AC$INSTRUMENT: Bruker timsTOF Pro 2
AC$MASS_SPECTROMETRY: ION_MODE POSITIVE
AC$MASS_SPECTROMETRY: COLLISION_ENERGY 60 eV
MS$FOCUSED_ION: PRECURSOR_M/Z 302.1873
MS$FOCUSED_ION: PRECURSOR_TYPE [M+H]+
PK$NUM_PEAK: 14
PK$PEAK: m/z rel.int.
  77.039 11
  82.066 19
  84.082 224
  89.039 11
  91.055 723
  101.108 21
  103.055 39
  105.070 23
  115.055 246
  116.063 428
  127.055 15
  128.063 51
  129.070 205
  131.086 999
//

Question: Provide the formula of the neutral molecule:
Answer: C17H23N3O2
Question: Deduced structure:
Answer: NC(=O)NC1CCN(C(=O)Cc2ccc3c(c2)CCC3)CC1
